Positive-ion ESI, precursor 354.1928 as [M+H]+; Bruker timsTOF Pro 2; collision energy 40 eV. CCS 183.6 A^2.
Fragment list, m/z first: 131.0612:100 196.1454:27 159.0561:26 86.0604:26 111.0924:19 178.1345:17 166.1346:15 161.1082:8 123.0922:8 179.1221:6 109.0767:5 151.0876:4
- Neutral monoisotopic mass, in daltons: 353.1852
- Elemental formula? C19H23N5O2
- Fragment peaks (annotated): 196.1454 C10H18N3O+; 159.0561 C9H7N2O+; 131.0612 C8H7N2+
- Determine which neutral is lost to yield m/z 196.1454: C9H6N2O
- Any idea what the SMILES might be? C1(c2c(C)nn(C)c2C)OCCC1NC(=O)Cc1ccc2[nH]ncc2c1
